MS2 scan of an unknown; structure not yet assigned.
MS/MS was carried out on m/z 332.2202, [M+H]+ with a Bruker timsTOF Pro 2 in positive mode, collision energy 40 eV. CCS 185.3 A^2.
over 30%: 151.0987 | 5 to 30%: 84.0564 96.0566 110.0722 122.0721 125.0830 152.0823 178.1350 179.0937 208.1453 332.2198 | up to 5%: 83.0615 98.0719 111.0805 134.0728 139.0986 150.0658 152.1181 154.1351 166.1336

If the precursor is [M+H]+, then M = 332.2202 - 1.0073 = 331.2129 Da.
Elemental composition C16H25N7O (+2.6 ppm, RDBE 8), picked from 16 formulas within 10 ppm.
Here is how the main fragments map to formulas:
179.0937 C8H11N4O+, loss of C8H15N3
178.1350 C10H16N3+, loss of C6H10N4O
152.0823 C7H10N3O+, loss of C9H16N4
151.0987 C7H11N4+, loss of C9H15N3O
125.0830 C5H9N4+, loss of C11H17N3O
122.0721 C6H8N3+, loss of C10H18N4O
110.0722 C5H8N3+, loss of C11H18N4O
96.0566 C4H6N3+, loss of C12H20N4O
84.0564 C3H6N3+, loss of C13H20N4O
Here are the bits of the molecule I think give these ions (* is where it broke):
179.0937 *C(=O)C1Cn2c(C)nnc2CN1C
151.0987 *C1Cn2c(C)nnc2CN1C
125.0830 *N(C)Cc1nnc(C)n1*
84.0564 *c1nnc(C)n1*
Solution: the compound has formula C16H25N7O and SMILES O=C(Nc1cnn(CC(C)C)c1C)C1Cn2c(C)nnc2CN1C.
